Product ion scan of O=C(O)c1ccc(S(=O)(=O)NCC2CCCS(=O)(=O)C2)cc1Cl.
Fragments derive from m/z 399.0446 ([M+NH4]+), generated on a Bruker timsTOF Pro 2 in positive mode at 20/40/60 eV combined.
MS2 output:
Intense: 364.0076 [C13H15ClNO5S2+]
Moderate: 138.9952 [C7H4ClO+]	147.0482 [C6H11O2S+]	154.9898 [C7H4ClO2+]	300.0474	382.0205 [C13H17ClNO6S2+]
Faint: 81.0708 [C6H9+]	154.0048	365.0031	399.0455
